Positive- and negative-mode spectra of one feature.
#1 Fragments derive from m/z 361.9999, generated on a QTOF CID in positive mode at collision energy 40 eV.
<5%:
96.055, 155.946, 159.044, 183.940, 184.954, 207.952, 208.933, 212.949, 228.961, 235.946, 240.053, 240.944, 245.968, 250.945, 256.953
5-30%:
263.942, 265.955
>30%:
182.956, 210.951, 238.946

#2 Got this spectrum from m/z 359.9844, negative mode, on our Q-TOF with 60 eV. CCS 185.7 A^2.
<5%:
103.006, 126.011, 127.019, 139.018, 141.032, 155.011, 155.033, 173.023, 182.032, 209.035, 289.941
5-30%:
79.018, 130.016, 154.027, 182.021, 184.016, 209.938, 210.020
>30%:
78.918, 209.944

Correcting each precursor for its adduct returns 360.9926 from 361.9999 as [M+H]+, 360.9917 from 359.9844 as [M-H]-.
Formula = C12H8BrN7O2
Fragments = from the [M+H]+ precursor, 263.942 C9H3BrN3O2+; 210.951 C7H4BrN2O+; 182.956 C6H4BrN2+
Smiles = Cn1cc(-c2noc(-c3cc(Br)cc4[nH]c(=O)[nH]c34)n2)nn1
Name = 6-bromo-4-[3-(1-methyl-1H-1,2,3-triazol-4-yl)-1,2,4-oxadiazol-5-yl]-2,3-dihydro-1H-1,3-benzodiazol-2-one
